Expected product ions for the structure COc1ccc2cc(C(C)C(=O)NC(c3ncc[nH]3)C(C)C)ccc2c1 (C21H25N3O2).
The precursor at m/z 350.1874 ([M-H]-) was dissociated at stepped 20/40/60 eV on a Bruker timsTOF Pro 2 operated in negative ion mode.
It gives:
121.077 313 C7H9N2-
138.104 662 C7H12N3-
169.066 999 C12H9O-
170.073 718
185.096 83 C13H13O-
228.103 212 C14H14NO2-
350.188 871 C21H24N3O2-
Collision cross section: 195.6
